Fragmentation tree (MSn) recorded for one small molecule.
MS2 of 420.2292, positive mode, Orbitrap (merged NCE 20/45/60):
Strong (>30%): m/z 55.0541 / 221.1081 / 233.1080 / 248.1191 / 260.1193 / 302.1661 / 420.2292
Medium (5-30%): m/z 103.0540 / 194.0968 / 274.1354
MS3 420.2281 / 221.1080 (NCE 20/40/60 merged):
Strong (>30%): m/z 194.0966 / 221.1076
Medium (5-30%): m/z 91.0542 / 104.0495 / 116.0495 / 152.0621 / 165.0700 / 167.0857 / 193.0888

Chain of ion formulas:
C25H30N3O3+, minus C10H17NO3 gives C15H13N2+
Adduct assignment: [M+H]+
What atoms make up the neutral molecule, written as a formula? C25H29N3O3
Deduced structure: CC(C)N(CCCCOCC(=O)O)c1cnc(-c2ccccc2)c(-c2ccccc2)n1
